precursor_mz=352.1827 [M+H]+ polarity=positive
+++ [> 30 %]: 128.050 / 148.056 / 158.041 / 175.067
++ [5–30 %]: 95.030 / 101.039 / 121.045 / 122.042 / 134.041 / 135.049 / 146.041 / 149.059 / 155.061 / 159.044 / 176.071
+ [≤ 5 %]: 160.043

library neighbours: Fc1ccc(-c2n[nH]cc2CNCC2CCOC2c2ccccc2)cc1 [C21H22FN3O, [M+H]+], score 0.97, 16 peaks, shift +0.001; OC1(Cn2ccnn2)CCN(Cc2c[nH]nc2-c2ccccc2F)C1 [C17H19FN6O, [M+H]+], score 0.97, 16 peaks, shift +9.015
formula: C21H22FN3O
fragments: 175.067 C10H8FN2+; 158.041 C10H5FN+; 146.041 C9H5FN+
groups: secondary amine; benzene ring; pyrazole; aryl fluoride
smiles: Fc1ccccc1-c1n[nH]cc1CNCC1CCOC1c1ccccc1
instrument: Bruker timsTOF Pro 2
collision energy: 60 eV
ccs: 182.6
